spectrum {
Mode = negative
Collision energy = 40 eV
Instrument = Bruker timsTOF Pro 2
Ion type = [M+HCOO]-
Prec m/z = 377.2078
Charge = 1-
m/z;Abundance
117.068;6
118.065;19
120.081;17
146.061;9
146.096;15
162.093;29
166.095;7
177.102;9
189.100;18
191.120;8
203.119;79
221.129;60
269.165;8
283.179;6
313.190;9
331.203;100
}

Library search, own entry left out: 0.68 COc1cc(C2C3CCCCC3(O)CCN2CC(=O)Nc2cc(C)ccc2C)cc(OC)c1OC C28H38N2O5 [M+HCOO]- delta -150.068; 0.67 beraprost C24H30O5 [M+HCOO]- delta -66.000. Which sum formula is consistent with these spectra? C19H28N2O3. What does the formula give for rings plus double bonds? 7. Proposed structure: Cc1ccccc1CNC(=O)CN1CCOCC1C1CCCC1O.
